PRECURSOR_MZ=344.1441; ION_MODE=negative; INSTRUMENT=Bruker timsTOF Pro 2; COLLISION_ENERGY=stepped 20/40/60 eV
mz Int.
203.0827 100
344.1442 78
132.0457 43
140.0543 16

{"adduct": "[M-H]-", "neutral_mass": "345.1511", "formula": "C18H23N3O2S", "smiles": "CCNC(=O)c1ccc(NC(=O)c2cnc(C(C)(C)C)s2)c(C)c1"}
